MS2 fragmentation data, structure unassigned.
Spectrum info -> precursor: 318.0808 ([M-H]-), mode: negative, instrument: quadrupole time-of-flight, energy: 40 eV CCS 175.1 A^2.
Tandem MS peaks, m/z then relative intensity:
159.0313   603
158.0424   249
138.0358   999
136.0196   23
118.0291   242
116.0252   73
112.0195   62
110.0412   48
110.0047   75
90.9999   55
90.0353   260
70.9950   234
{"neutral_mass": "319.0881", "fragments": "159.0313 C7H3N4O-, 158.0424 C7H6F2NO-, 138.0358 C7H5FNO-, 118.0291 C7H4NO-, 90.0353 C6H4N-", "formula": "C14H11F2N5O2", "smiles": "O=C(Nc1ccn2nccc2n1)c1oc(C2CC2)nc1C(F)F"}
